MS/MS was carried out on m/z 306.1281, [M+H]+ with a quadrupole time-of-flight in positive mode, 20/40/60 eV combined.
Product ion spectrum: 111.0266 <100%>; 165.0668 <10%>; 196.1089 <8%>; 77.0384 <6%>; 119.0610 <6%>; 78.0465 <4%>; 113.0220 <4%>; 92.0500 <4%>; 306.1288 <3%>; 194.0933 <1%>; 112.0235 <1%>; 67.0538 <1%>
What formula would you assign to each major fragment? 196.1089 C9H14N3O2+; 165.0668 C8H9N2O2+; 119.0610 C7H7N2+; 111.0266 C6H7S+; 92.0500 C6H6N+. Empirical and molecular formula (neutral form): C15H19N3O2S. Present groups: amide; thiophene; pyrazole. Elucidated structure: Cc1ccc(CN(C)C(=O)c2c[nH]nc2C2CCOC2)s1. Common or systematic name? N-methyl-N-[(5-methylthiophen-2-yl)methyl]-3-(oxolan-3-yl)-1H-pyrazole-4-carboxamide.
